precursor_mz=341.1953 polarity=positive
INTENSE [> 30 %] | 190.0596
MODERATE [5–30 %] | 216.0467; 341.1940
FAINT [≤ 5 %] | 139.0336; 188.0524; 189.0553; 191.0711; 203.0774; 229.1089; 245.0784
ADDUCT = [M+Na]+
CANDIDATE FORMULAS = C17H26N4O2 (+1.6 ppm), C14H27FN4O3 (-2.0 ppm), C12H27ClN8 (+4.3 ppm), C16H30O6 (+5.8 ppm); 13 CHNOPSFCl formulas within 10 ppm
FORMULA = C17H26N4O2
FRAGMENTS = 190.0596 C7H9N3NaO2+
SMILES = COCCn1ccc(NC(=O)N2CCCC3(CC=CCC3)C2)n1
INSTRUMENT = Bruker timsTOF Pro 2
COLLISION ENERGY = 40 eV
CCS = 183.6
